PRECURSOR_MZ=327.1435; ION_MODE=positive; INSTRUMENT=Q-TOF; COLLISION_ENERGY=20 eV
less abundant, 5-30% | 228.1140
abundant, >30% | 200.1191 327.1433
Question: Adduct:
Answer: [M+H]+
Question: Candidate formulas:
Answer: C15H17F3N4O (+2.4 ppm), C13H14N10O (+3.1 ppm), C15H20F2N4S (-4.4 ppm), C18H16F2N4 (+5.9 ppm); 46 CHNOPSFCl formulas within 10 ppm
Question: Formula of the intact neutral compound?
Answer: C15H17F3N4O
Question: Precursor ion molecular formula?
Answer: C15H18F3N4O+
Question: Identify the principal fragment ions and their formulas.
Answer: 228.1140 C13H14N3O+
Question: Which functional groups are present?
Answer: amide, benzene ring, pyrazole, trifluoromethyl
Question: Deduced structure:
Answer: Cc1ccc(-n2nc(NCC(=O)NCC(F)(F)F)cc2C)cc1
